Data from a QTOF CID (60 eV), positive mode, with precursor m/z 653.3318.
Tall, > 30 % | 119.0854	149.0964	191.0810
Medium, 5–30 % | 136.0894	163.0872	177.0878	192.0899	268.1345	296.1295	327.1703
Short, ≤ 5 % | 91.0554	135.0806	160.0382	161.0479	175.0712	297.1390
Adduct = [2M+H]+
Neutral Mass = 326.1630
Formula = C19H22N2O3
Smiles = CNC(=O)c1cccc(NC(=O)COc2c(C)ccc(C)c2C)c1
